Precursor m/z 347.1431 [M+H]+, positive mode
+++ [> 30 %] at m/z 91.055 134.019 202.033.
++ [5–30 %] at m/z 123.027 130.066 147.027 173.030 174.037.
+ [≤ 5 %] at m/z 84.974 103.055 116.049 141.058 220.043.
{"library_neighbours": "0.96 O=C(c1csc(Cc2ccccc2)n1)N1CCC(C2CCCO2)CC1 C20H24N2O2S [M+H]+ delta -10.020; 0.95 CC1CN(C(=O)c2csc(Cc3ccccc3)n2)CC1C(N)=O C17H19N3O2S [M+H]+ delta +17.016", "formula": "C18H22N2O3S", "fragments": "202.033 C11H8NOS+; 174.037 C10H8NS+; 91.055 C7H7+", "diagnostic_ions": "91.055 = benzyl/tropylium", "groups": "amide; alcohol; benzene ring; piperidine; thiazole", "smiles": "O=C(c1csc(Cc2ccccc2)n1)N1CCC(OCCO)CC1", "instrument": "Bruker timsTOF Pro 2", "collision_energy": "60 eV", "ccs": "177.0"}
